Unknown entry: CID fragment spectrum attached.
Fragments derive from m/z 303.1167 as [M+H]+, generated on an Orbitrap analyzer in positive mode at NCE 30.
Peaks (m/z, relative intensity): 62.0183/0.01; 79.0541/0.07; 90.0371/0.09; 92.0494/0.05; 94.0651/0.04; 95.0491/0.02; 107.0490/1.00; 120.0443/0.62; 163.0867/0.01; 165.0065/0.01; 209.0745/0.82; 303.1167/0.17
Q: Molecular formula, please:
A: C16H18N2O2S
Q: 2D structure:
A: O=C(Cc1cccnc1)N1CCSC(c2ccco2)CC1
